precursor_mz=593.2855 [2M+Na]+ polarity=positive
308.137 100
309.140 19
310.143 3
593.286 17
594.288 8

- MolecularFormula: C16H19N3O2
- Precursor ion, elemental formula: C32H38N6NaO4+
- Assign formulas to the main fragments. 308.137 C16H19N3NaO2+
- Which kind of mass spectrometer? Bruker timsTOF Pro 2
- CE: 20 eV
- CCS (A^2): 256.5
